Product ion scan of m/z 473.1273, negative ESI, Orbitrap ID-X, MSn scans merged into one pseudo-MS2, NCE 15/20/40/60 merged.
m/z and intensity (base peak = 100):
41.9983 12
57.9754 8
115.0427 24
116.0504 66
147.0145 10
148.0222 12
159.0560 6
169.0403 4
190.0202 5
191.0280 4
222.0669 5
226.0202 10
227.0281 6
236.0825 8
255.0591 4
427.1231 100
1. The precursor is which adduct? [M+HCOO]-
2. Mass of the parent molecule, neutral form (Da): 428.1307
3. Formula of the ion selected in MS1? C25H21N4O4S-
4. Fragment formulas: 427.1231 C24H19N4O2S-, 116.0504 C8H6N-, 115.0427 C8H5N-
5. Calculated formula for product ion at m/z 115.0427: C8H5N-
6. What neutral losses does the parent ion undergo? CH2O2 (formic acid from the adduct) to 427.1231
7. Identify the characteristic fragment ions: 41.9983 = cyanate
8. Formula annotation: C24H20N4O2S
9. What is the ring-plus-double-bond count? 17
10. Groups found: amide, lactam, benzene ring, pyridine, indole
11. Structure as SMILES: CCN1C(=O)c2cccnc2Sc2cc(CNC(=O)c3cccc4[nH]ccc34)ccc21
12. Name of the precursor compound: N-[(6-ETHYL-5-OXO-5,6-DIHYDROPYRIDO[2,3-B][1,5]BENZOTHIAZEPIN-9-YL)METHYL]-1H-INDOLE-4-CARBOXAMIDE
